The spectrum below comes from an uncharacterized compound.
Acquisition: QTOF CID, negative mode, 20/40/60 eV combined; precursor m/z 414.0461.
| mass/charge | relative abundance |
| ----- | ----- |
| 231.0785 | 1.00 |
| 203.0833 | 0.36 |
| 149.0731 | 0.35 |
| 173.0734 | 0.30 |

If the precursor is [M-H]-, then M = 414.0461 + 1.0073 = 415.0534 Da.
Allowing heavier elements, C19H18BrN3O3 fits at +0.5 ppm (RDBE 12).
Reading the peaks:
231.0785 C12H11N2O3-, loss of C7H6BrN
203.0833 C11H11N2O2-, loss of C8H6BrNO
173.0734 C10H9N2O-, loss of C9H8BrNO2
149.0731 C8H9N2O-, loss of C11H8BrNO2
Fragment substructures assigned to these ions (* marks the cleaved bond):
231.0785 *C(=O)CC(*)C(=O)Nc1cnc2c(c1)COCC2
149.0731 *Nc1cnc2c(c1)COCC2
All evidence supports C19H18BrN3O3 with the connectivity O=C(Nc1cnc2c(c1)COCC2)C1CC(=O)N(c2ccccc2Br)C1.
